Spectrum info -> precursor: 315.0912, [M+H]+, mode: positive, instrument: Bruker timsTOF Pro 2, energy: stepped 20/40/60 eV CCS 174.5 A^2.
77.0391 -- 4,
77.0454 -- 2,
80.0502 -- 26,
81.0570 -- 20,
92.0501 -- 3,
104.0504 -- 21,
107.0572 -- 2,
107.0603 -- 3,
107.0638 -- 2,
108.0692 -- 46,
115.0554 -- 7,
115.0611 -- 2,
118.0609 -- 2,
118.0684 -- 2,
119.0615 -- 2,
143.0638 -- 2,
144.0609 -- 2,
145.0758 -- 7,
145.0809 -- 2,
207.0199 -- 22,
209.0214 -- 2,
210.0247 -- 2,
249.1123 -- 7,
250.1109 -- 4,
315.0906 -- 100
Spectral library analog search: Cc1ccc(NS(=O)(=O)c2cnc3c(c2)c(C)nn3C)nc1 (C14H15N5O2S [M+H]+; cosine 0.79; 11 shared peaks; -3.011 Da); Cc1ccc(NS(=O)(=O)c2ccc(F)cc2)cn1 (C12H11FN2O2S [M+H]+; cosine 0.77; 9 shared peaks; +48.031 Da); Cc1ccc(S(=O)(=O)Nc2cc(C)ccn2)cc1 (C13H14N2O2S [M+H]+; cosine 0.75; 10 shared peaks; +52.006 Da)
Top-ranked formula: C15H14N4O2S
Which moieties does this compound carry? sulfonamide, benzene ring, pyridine, pyrazole
Inferred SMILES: Cc1cccc(NS(=O)(=O)c2cnn(-c3ccccc3)c2)n1
